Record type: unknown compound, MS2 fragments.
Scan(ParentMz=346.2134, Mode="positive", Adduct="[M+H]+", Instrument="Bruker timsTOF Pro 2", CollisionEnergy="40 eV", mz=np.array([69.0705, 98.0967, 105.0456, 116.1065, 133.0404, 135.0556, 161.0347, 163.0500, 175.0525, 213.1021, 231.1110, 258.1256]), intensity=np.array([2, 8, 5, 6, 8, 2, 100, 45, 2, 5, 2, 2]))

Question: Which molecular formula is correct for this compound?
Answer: C19H27N3O3
Question: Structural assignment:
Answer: CN(CC1CC(O)C1)C(=O)c1cccc2[nH]c(=O)n(CC(C)(C)C)c12
